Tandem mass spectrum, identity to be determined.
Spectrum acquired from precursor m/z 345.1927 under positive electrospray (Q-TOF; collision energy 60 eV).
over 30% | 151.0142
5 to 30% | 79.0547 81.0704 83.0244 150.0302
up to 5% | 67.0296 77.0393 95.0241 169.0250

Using [M+H]+, the arithmetic 345.1927 - 1.0073 gives 344.1854 Da for M.
43 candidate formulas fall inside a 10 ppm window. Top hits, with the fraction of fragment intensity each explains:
C18H24N4O3 +1.7 ppm, 98%
C13H25ClN8O +4.2 ppm, 98%
C12H25N8O2P +4.7 ppm, 98%
C11H21FN10O2 +6.2 ppm, 98%
Coverage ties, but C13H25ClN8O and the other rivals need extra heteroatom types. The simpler C18H24N4O3 is right (+1.7 ppm; RDBE 9).
My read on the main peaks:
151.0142 C6H3N2O3+, loss of C12H22N2
150.0302 C6H4N3O2+, loss of C12H21NO
81.0704 C6H9+, loss of C12H16N4O3
79.0547 C6H7+, loss of C12H18N4O3
77.0393 C6H5+, loss of C12H20N4O3
Substructure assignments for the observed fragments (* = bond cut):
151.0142 *C(=O)c1nn(C)c(C(*)=O)c1O
Everything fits Cn1nc(C(=O)NC2CC=CCC2)c(O)c1C(=O)NC1CC=CCC1, a C18H24N4O3 molecule.
